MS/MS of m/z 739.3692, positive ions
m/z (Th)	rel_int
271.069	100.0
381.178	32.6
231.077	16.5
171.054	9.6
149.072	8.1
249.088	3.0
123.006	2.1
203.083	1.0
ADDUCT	[2M+Na]+
NEUTRAL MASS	358.1893
FORMULA	C20H26N2O4
SMILES	O=C1CN(C(=O)CCC(=O)OC2CCCCCCC2)c2ccccc2N1
INSTRUMENT	Bruker timsTOF Pro 2
COLLISION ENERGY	60 eV
CCS	270.4
